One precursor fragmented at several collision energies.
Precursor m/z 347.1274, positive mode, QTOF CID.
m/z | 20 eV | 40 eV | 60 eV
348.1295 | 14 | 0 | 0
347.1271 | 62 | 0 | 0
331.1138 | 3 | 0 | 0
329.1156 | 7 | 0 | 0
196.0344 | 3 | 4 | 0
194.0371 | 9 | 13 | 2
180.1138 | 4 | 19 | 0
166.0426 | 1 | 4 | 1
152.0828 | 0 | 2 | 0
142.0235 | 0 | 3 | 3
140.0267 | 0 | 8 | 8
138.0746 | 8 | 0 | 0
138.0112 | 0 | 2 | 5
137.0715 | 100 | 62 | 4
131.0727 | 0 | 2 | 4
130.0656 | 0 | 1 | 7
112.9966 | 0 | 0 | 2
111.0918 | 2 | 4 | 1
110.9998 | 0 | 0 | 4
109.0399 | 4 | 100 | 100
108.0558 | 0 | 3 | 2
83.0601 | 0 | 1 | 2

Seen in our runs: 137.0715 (C7H9N2O+) tops the low-energy scan, 109.0399 (C5H5N2O+) tops the high-energy scan.
Precursor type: [M+H]+. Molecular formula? C17H19ClN4O2. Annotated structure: c1ccc(Cl)cc1N1CCC(NC(=O)c2cc(C)nn2CC)C1=O.
